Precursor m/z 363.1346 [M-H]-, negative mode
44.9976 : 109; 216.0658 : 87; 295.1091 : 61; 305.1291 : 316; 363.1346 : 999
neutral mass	364.1423
formula	C21H20N2O4
fragments	305.1291 C19H17N2O2-; 295.1091 C17H15N2O3-
smiles	Cc1ccc(OCC(=O)Nc2ccc(NC(=O)c3ccco3)c(C)c2)cc1
instrument	Orbitrap ID-X
collision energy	NCE 20%
